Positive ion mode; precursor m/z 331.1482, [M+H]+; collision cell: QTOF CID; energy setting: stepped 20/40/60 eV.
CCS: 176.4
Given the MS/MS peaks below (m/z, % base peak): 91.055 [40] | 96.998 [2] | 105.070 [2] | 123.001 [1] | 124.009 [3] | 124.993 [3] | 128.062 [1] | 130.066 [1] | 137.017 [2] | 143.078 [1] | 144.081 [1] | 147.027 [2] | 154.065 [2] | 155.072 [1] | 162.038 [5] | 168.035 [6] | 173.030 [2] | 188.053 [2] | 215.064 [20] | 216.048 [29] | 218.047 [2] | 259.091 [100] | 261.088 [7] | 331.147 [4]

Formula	C18H22N2O2S
Smiles	CC1(C)COCCN1C(=O)c1csc(CCc2ccccc2)n1
